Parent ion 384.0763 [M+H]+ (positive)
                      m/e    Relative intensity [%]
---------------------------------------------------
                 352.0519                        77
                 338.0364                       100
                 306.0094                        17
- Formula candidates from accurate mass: C18H19Cl2NO4 (-0.2 ppm), C8H17Cl2F2N7O4 (+0.8 ppm), C19H20Cl2FNS (+3.3 ppm), C13H12F2N7O3P (-4.5 ppm); 82 CHNOPSFCl formulas within 5 ppm
- Formula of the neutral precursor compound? C18H19Cl2NO4
- Which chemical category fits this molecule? Hydropyridines
- Please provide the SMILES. C1(C(=O)OCC)=C(C)NC(C)=C(C(=O)OC)C1c1cccc(Cl)c1Cl
- Proper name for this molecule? felodipine
- Which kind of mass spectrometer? Orbitrap ID-X
- Which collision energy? NCE 20
